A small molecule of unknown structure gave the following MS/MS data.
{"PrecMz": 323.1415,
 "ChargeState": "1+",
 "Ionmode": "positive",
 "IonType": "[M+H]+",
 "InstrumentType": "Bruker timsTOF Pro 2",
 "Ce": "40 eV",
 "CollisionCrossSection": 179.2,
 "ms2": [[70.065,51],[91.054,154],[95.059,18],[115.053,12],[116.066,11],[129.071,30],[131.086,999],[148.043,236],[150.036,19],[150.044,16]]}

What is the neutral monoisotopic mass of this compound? 322.1351
Formula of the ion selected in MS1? C16H23N2O3S+
Dominant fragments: 148.043 C5H10NO2S+, 131.086 C10H11+, 129.071 C10H9+, 91.054 C7H7+, 70.065 C4H8N+
What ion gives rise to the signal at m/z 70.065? C4H8N+
Which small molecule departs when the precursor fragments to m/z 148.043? C11H13NO
Class-specific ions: 91.054 = benzyl/tropylium; 70.065 = pyrrolinium (proline/pyrrolidine immonium)
Proposed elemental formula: C16H22N2O3S
In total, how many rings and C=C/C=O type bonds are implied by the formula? 7
Which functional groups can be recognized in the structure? amide; sulfonamide; benzene ring; pyrrolidine
Deduced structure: CS(=O)(=O)N1CCCC1C(=O)NC1CCCc2ccccc21
Common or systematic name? 1-methanesulfonyl-N-(1,2,3,4-tetrahydronaphthalen-1-yl)pyrrolidine-2-carboxamide
